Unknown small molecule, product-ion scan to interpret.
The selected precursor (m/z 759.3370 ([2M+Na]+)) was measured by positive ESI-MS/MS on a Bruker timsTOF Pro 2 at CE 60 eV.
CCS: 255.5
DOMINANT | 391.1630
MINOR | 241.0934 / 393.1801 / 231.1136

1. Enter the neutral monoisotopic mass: 368.1736
2. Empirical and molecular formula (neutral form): C21H24N2O4
3. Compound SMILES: O=C1OCCN1c1cccc2c1CCN(CC(O)COc1ccccc1)C2
